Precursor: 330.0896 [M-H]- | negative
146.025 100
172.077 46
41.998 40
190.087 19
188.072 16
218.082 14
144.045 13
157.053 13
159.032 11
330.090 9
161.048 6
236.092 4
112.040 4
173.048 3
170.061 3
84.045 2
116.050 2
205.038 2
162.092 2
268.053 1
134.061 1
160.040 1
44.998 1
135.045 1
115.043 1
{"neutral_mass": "331.0975", "formula": "C18H18ClNO3", "diagnostic_ions": "41.998 = cyanate", "rdbe": "10", "smiles": "CCC(CO)NC(=O)c1ccccc1C(=O)c1ccc(Cl)cc1", "instrument": "Orbitrap ID-X, MSn scans merged into one pseudo-MS2", "collision_energy": "merged NCE 20/30/40/60"}
